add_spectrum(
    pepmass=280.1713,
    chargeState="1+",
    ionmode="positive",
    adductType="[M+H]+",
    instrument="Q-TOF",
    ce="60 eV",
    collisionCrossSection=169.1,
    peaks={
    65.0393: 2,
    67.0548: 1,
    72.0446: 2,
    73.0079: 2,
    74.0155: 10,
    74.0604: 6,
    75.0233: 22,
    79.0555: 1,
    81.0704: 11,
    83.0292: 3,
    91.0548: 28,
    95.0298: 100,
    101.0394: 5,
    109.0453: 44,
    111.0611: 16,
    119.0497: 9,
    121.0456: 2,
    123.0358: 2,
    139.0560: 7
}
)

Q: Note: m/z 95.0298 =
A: C6H4F+
Q: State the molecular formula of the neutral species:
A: C16H22FNO2
Q: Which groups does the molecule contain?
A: amide; benzene ring; aryl fluoride
Q: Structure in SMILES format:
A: O(c1ccc(F)cc1)C(C)C(=O)NC1CCCCC1C
